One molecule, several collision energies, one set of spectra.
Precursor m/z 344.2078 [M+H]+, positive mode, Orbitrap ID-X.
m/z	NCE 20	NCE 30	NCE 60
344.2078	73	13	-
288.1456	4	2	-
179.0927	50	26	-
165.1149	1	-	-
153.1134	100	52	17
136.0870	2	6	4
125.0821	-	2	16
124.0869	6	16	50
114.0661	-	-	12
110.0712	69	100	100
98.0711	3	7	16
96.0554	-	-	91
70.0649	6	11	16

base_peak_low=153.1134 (C7H13N4+); base_peak_high=110.0712 (C5H8N3+)
1. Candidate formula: C18H25N5O2
2. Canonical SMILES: CCC(C)Oc1ccc(NC(=O)N2CCCn3nc(N)cc3C2)cc1
